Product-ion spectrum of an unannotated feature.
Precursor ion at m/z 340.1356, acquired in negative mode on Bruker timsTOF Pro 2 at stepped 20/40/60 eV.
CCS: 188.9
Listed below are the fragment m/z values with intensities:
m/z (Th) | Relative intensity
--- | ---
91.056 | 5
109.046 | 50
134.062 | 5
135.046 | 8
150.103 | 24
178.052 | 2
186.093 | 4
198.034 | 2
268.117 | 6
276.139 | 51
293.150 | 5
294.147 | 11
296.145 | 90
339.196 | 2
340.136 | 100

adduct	[M-H]-
neutral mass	341.1427
precursor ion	C20H19FNO3-
fragments	296.145 C19H19FNO-; 276.139 C19H18NO-; 268.117 C17H15FNO-; 109.046 C7H6F-; 91.056 C7H7-
neutral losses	CO2 (carbon dioxide) to 296.145
formula	C20H20FNO3
rdbe	11
groups	carboxylic acid; amide; benzene ring; aryl fluoride
smiles	O=C(O)Cc1cccc(C(=O)NC2(Cc3cccc(F)c3)CCC2)c1
